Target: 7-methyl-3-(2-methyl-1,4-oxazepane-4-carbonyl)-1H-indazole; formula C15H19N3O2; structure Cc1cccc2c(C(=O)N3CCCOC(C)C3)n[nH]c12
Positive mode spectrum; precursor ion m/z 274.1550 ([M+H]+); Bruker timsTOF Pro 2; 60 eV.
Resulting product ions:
minor, below 5%:
102.0348 [C7H4N+],105.0450,114.0348 [C8H4N+]
moderate, 5-30%:
78.0339 [C5H4N+],103.0549
major, above 30% of base peak:
77.0387 [C6H5+],104.0501,131.0611 [C8H7N2+],159.0559 [C9H7N2O+]
